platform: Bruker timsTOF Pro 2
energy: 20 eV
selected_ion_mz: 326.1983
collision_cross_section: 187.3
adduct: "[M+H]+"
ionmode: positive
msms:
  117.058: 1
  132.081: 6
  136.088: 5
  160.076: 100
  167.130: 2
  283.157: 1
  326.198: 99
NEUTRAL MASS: 325.1903
PRECURSOR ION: C18H24N5O+
FRAGMENTS: 160.076 C10H10NO+, 136.088 C7H10N3+, 132.081 C9H10N+
FORMULA: C18H23N5O
SMILES: c1(C(=O)N(C)Cc2nnc(C3CC3)n2C)ccc(C2CC2)nc1C
